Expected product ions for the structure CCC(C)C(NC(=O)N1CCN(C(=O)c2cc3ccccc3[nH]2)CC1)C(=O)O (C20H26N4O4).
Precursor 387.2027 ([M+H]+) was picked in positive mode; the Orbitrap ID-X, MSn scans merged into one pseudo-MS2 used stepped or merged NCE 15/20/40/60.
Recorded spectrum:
large [>30%]: 144.0442, 113.0708, 87.0915, 226.1550, 198.1600, 230.1288
medium [5-30%]: 89.0384, 70.0650, 116.0493, 341.1971, 71.0602, 85.0759, 387.2025, 70.0286, 42.0338
small [<5%]: 86.0963
